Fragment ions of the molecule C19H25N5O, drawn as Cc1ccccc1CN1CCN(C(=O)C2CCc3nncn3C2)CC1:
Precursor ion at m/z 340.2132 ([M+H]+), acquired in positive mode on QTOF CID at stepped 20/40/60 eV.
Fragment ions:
Major | 105.071, 340.215
Moderate | 77.039, 79.055, 103.055, 122.072
Minor | 236.150, 203.155
Collision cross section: 191.5
